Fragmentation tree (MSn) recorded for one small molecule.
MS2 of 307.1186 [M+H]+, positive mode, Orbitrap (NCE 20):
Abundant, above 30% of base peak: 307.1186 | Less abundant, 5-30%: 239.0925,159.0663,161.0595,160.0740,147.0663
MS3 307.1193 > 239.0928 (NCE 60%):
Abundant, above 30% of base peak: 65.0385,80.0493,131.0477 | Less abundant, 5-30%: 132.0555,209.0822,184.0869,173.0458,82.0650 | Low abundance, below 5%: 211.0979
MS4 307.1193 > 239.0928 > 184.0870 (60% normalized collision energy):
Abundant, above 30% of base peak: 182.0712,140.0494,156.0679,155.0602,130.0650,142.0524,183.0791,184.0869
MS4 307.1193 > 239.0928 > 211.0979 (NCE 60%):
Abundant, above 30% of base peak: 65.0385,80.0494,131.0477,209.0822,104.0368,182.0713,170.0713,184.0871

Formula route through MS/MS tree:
C17H15N4O2+ -(C4H4O)-> C13H11N4O+ -(C2HNO)-> C11H10N3+
C17H15N4O2+ -(C4H4O)-> C13H11N4O+ -(CO)-> C12H11N4+
{"formula": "C17H14N4O2", "smiles": "c1coc(C(CNc2ncnc3cnccc23)c2ccco2)c1", "name": "N-[2,2-Bis(furan-2-yl)ethyl]pyrido[3,4-d]pyrimidin-4-amine"}
